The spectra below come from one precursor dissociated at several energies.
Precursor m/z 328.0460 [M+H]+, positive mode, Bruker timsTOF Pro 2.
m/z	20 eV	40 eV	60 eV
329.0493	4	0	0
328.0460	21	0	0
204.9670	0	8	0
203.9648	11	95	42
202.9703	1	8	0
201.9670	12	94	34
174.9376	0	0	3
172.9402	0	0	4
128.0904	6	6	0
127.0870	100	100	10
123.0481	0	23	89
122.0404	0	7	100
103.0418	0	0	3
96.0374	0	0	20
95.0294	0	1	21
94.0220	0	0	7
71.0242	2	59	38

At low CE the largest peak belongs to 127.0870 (C6H11N2O+); by high CE, 122.0404 (C7H5FN+) is largest.
1. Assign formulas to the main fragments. 201.9670 C7H6BrFN+; 127.0870 C6H11N2O+; 123.0481 C7H6FN+; 122.0404 C7H5FN+; 96.0374 C6H5F+; 95.0294 C6H4F+; 71.0242 C2H3N2O+
2. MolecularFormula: C13H15BrFN3O
3. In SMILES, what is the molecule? CC(C)(C)c1nnc(CNc2cc(F)cc(Br)c2)o1
